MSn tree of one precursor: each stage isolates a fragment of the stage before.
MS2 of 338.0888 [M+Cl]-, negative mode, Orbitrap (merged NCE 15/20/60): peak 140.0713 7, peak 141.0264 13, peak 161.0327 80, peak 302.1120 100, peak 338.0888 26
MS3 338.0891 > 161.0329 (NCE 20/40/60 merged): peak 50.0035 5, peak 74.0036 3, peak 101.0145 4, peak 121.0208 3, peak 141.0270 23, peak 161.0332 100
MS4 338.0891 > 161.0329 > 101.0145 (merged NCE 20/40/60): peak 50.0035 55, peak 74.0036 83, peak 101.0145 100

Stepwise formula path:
C13H16ClF3N3O2- -(C7H12ClNO2)-> C6H4F3N2- -(F3H3)-> C6HN2-
1. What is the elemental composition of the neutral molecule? C13H16F3N3O2
2. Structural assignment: C1CCCC1(CO)NC(=O)Nc1ccc(C(F)(F)F)nc1
